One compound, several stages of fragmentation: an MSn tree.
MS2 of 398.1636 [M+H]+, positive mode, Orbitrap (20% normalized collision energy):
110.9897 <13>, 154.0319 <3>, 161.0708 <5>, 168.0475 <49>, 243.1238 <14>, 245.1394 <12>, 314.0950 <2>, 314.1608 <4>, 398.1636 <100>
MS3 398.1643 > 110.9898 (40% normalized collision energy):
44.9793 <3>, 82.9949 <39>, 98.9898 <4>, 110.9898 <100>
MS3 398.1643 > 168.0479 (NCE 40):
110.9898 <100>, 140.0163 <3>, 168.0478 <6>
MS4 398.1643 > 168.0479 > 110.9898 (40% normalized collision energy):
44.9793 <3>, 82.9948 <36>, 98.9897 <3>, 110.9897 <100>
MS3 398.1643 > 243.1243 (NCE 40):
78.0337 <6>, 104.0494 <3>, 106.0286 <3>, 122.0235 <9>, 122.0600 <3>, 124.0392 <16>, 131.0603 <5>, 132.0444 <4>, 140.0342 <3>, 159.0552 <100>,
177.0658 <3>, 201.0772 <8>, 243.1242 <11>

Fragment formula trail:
C20H24N5O2S+ -(C15H21N5O)-> C5H3OS+
C20H24N5O2S+ -(C12H14N4O)-> C8H10NOS+ -(C3H7N)-> C5H3OS+
C20H24N5O2S+ -(C7H9NOS)-> C13H15N4O+
{"formula": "C20H23N5O2S", "smiles": "CCCc1noc(-c2cccnc2N2CCCN(C(=O)c3cccs3)CC2)n1", "name": "1-[3-(3-PROPYL-1,2,4-OXADIAZOL-5-YL)PYRIDIN-2-YL]-4-(THIOPHENE-2-CARBONYL)-1,4-DIAZEPANE"}
